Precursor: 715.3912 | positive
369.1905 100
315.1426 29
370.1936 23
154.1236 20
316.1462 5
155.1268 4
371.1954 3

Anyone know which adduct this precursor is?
[2M+Na]+
What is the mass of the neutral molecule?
346.2005
Give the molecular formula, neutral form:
C18H26N4O3
Formula, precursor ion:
C36H52N8NaO6+
Major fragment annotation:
369.1905 C18H26N4NaO3+, 315.1426 C14H20N4NaO3+, 154.1236 C9H16NO+
Structure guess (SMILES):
CN(C)C(=O)C1CCCC(NC(=O)c2cnc(OCC3CC3)cn2)C1
MS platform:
Bruker timsTOF Pro 2
Energy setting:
60 eV
CCS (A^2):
284.1
